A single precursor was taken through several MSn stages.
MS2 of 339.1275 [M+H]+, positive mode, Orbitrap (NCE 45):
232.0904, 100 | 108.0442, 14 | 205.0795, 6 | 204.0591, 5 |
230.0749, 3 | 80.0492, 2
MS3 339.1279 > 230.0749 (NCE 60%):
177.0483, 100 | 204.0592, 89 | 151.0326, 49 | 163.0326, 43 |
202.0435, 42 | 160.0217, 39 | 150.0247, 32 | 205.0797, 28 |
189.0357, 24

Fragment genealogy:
C18H19N4OS+ -(C6H7NO)-> C12H12N3S+
Question: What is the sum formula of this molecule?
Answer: C18H18N4OS
Question: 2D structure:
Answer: c1cnc2c(c1)CN(c1ncnc3sc4c(c13)CCCC4)CCO2
